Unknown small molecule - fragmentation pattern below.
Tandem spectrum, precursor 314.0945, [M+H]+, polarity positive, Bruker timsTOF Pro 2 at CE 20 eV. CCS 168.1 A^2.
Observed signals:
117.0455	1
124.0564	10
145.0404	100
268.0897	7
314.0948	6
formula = C16H12FN3O3
smiles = O=C(NC(C(=O)O)c1ccccc1F)c1cccc2cn[nH]c12
